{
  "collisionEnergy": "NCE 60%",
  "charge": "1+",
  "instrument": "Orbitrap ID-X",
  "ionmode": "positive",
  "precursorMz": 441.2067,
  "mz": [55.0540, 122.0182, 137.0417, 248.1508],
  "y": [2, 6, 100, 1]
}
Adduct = [M+H]+
Neutral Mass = 440.1994
Formula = C22H28N6O2S
Rdbe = 12
Smiles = CSc1ccc(CNC(=O)Cn2nc3c(N4CC(C)CC(C)C4)nccn3c2=O)cc1
